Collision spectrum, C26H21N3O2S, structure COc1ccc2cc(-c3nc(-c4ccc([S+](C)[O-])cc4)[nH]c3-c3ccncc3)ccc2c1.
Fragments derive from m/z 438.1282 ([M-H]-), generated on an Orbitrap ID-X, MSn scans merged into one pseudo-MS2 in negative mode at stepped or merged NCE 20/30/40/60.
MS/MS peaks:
347.105  3 | 348.113  5 | 360.113  5 "C24H14N3O-" | 376.108  42 | 380.085  5 "C23H14N3OS-" | 408.079  44 "C24H14N3O2S-" | 423.103  100 "C25H17N3O2S-" | 438.126  45 "C26H20N3O2S-"
